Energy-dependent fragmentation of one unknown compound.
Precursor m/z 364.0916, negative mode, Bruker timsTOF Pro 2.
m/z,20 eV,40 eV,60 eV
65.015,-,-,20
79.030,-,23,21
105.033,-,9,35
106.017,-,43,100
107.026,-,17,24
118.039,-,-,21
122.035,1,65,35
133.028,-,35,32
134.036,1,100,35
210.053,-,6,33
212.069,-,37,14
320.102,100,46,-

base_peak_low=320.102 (C16H13F3N3O-); base_peak_high=106.017 (C5H2N2O-)
{"adduct": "[M-H]-", "fragments": "320.102 C16H13F3N3O-, 212.069 C11H9F3N-, 210.053 C11H7F3N-, 134.036 C6H4N3O-, 122.035 C5H4N3O-, 118.039 C6H4N3-, 106.017 C5H2N2O-, 79.030 C4H3N2-", "formula": "C17H14F3N3O3", "smiles": "FC(F)(F)c1cccc(C2CCN(C(=O)c3cnc(C(=O)O)cn3)C2)c1"}
